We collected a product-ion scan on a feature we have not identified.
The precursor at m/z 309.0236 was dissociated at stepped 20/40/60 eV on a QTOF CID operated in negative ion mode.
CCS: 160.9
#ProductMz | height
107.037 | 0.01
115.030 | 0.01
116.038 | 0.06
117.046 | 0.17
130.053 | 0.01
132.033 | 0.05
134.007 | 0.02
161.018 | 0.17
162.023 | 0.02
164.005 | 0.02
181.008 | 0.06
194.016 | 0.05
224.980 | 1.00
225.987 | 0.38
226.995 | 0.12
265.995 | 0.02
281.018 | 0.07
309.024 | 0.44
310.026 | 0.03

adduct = [M-H]-
formula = C10H10N6O2S2
groups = sulfonamide; thioether; benzene ring
smiles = Cn1nnnc1SCC1=Nc2ccccc2S(=O)(=O)N1
